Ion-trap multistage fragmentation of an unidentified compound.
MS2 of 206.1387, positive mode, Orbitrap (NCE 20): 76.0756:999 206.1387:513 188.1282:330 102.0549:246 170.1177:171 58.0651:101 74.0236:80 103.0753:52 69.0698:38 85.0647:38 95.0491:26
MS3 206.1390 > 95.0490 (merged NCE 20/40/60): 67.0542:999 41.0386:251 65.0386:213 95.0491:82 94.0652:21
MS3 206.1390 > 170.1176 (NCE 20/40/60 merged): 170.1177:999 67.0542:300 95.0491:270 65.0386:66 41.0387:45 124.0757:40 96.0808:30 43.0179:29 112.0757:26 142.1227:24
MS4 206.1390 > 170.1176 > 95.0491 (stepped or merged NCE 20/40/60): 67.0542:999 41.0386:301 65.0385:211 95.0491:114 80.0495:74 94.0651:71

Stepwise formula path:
C9H20NO4+ -(C3H13NO3)-> C6H7O+
C9H20NO4+ -(H4O2)-> C9H16NO2+ -(C3H9NO)-> C6H7O+
1. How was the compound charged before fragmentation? [M+H]+
2. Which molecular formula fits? C9H19NO4
3. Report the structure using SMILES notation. CC(C)(CO)C(O)C(=O)NCCCO
